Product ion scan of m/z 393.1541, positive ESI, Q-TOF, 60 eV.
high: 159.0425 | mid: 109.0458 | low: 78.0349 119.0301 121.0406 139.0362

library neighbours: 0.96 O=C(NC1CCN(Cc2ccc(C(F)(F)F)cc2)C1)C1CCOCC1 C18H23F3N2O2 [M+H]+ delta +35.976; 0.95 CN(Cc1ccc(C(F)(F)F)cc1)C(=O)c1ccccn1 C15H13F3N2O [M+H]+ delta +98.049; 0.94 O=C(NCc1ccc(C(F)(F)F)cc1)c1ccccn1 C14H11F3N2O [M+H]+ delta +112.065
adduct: [M+H]+
formula: C19H19F3N4O2
fragments: 159.0425 C8H6F3+
smiles: NC(=O)c1ccc(C(=O)NC2CCN(Cc3ccc(C(F)(F)F)cc3)C2)nc1
